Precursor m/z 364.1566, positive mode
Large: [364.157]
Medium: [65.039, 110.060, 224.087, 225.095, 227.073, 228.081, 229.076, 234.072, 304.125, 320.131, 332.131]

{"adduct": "[M+H]+", "formula": "C20H18FN5O", "fragments": "332.131 C19H15FN5+, 320.131 C18H15FN5+, 227.073 C12H8FN4+", "smiles": "c1cc(C)nc(-c2[nH]ncc2-c2ccc(F)c(-c3cnn(CCO)c3)c2)c1", "instrument": "Orbitrap ID-X, MSn scans merged into one pseudo-MS2", "collision_energy": "merged NCE 20/40/60"}
